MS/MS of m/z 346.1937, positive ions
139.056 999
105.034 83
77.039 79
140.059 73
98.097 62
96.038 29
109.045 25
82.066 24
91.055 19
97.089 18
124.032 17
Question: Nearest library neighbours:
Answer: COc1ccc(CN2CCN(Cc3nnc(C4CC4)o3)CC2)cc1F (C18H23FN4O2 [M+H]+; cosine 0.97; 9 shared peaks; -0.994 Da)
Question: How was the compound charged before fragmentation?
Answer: [M+H]+
Question: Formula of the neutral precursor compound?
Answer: C19H24FN3O2
Question: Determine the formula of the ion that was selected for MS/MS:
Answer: C19H25FN3O2+
Question: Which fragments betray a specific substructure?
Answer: 109.045 = fluorobenzyl
Question: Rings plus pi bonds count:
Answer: 9
Question: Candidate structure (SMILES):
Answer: COc1ccc(CCC(=O)N2CCCCC2Cn2cccn2)cc1F
Question: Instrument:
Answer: Bruker timsTOF Pro 2
Question: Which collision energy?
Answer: 60 eV
Question: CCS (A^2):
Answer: 175.2
